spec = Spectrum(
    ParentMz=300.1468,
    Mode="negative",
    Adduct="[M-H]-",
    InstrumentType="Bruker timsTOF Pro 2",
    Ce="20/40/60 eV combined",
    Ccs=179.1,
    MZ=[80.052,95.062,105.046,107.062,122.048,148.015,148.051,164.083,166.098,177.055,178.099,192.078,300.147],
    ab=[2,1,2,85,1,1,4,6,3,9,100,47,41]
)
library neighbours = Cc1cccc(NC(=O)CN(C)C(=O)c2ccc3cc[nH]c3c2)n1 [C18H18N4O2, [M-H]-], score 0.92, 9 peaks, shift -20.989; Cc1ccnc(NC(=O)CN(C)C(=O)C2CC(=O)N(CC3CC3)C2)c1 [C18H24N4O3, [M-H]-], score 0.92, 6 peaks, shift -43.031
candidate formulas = C15H19N5O2 (+0.7 ppm), C8H24N5O5P (+8.5 ppm), C11H25ClFN3O3 (-9.2 ppm); 23 CHNOPSFCl formulas within 10 ppm
formula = C15H19N5O2
fragments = 192.078 C9H10N3O2-; 178.099 C9H12N3O-; 107.062 C6H7N2-
smiles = [nH]1ncc(C(=O)N(C)CC(=O)Nc2cc(C)ccn2)c1CC
